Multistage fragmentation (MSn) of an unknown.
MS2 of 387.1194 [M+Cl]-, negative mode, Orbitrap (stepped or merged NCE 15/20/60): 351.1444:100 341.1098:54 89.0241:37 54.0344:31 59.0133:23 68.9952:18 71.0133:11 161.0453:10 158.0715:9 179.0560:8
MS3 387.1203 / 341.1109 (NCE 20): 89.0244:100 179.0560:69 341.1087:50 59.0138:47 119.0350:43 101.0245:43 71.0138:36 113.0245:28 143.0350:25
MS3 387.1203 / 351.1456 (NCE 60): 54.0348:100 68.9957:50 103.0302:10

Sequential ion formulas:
C17H19ClF3N4O-, minus CHFN gives C16H18ClF2N3O-
C17H19ClF3N4O-, minus ClH gives C17H18F3N4O-
1. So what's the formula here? C17H19F3N4O
2. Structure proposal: Cn1nc(-c2cccnc2)cc1C(=O)NC1(C(F)(F)F)CCCCC1
